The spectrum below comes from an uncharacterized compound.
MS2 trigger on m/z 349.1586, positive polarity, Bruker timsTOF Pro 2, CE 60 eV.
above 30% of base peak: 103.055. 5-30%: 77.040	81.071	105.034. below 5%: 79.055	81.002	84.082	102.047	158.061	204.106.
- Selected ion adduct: [M+H]+
- Which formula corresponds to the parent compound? C18H24N2O3S
- In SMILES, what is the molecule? CN(Cc1ncc(-c2ccccc2)o1)C1CCCCC1S(C)(=O)=O
